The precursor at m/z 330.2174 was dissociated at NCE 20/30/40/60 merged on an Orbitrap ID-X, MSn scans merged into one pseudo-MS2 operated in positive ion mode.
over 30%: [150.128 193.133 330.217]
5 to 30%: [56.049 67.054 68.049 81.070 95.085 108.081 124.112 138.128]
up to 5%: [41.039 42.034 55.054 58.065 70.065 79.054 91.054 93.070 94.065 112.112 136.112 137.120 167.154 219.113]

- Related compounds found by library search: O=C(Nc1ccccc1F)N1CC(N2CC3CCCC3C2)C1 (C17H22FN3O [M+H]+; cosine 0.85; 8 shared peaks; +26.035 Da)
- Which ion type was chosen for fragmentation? [M+H]+
- Based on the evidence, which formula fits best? C19H27N3O2
- Label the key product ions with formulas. 193.133 C11H17N2O+, 150.128 C10H16N+, 124.112 C8H14N+, 95.085 C7H11+, 67.054 C5H7+
- Identify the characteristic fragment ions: 70.065 = pyrrolinium (proline/pyrrolidine immonium)
- Rings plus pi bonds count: 8
- What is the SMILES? CCOc1ccc(NC(=O)N2CC(N3CC4CCCC4C3)C2)cc1
